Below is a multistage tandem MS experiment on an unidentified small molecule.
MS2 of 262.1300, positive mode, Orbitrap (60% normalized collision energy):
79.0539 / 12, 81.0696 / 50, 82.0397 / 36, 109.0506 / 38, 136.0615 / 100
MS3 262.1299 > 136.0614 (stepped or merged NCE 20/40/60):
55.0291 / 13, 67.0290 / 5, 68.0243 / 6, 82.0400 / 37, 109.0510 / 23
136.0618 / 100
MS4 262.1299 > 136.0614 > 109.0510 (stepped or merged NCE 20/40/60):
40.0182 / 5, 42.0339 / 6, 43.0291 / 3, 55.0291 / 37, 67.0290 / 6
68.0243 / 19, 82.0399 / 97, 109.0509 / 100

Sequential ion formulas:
C12H16N5O2+ -(C7H10O2)-> C5H6N5+ -(CHN)-> C4H5N4+
{"adduct": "[M+H]+", "formula": "C12H15N5O2", "smiles": "O=C(O)C1CCC(Nc2nccn3cnnc23)CC1"}
